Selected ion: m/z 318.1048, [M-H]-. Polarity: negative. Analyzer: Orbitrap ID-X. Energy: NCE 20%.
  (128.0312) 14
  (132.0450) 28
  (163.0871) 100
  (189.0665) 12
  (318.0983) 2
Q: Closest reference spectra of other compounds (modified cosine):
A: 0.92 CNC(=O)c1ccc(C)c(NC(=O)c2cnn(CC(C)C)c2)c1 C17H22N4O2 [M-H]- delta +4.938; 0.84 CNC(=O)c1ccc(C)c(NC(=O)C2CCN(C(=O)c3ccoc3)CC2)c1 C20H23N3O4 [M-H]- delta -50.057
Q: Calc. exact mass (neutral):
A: 319.1132
Q: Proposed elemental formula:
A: C16H15F2N3O2
Q: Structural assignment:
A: CNC(=O)Cc1ccc(NC(=O)Nc2c(F)cccc2F)cc1
